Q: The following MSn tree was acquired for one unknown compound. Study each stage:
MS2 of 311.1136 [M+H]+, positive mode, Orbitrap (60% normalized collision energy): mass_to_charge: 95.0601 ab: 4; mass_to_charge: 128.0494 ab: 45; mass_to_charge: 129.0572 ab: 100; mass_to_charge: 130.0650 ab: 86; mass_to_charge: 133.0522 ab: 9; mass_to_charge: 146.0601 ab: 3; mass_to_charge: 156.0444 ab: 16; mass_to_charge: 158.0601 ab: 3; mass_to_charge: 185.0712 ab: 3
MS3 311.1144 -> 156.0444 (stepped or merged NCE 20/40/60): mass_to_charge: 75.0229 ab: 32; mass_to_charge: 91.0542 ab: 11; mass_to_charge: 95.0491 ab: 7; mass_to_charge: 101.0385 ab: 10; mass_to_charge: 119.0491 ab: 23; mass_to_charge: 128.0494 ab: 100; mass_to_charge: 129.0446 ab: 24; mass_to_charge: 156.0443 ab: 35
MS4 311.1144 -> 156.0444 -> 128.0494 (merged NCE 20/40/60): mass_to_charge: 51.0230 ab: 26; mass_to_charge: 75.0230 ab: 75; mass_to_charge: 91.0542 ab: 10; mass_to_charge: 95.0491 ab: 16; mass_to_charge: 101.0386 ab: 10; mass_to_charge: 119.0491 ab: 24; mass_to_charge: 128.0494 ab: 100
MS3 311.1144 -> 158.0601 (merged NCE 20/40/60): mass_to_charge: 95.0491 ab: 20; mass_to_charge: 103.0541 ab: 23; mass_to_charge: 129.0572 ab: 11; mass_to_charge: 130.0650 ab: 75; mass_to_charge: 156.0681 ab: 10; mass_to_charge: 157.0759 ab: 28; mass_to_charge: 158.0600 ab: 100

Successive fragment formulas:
C16H15N4O3+ -(C6H9N3O2)-> C10H6NO+ -(CO)-> C9H6N+
C16H15N4O3+ -(C6H7N3O2)-> C10H8NO+
{"formula": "C16H14N4O3", "smiles": "c12ccccc1c(C(=O)N1CCN3C(=O)NC(=O)C3C1)ccn2"}
